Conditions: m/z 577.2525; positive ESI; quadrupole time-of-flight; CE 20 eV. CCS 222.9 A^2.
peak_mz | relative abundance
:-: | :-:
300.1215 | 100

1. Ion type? [2M+Na]+
2. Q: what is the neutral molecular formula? C15H19NO4
3. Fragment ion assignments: 300.1215 C15H19NNaO4+
